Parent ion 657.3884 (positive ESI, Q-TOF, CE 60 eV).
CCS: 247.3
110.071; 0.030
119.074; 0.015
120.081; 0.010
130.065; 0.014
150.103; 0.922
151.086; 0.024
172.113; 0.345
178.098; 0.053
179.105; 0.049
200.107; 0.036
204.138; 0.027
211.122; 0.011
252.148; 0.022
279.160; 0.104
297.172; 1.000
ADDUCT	[2M+H]+
FORMULA	C18H24N4O2
NAME	3-{[3-(1-methoxyethyl)phenyl]amino}-1-(1-methyl-1H-pyrazol-4-yl)piperidin-2-one
SMILES	COC(C)c1cccc(NC2CCCN(c3cnn(C)c3)C2=O)c1
